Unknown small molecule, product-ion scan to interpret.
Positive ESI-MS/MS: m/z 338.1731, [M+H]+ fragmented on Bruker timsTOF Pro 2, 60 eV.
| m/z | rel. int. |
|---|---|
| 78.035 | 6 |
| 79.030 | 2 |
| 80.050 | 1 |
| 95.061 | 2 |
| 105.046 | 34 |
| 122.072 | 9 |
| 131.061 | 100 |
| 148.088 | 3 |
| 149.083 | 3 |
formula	C17H19N7O
groups	aniline nitrogen, urea, pyridine, piperazine, imidazole, pyrimidine
smiles	O=C(NCc1cn2ccccc2n1)N1CCN(c2ncccn2)CC1
